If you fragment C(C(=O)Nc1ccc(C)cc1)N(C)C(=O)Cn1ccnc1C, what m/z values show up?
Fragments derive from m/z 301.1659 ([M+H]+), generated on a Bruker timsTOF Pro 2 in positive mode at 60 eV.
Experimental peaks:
- ABUNDANT [over 30%]: 91.0545 [C7H7+], 95.0608 [C5H7N2+], 120.0814 [C8H10N+]
- LESS ABUNDANT [5 to 30%]: 77.0391 [C6H5+], 83.0608 [C4H7N2+], 93.0700 [C7H9+], 118.0661 [C8H8N+], 123.0558 [C6H7N2O+]
Collision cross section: 177.5
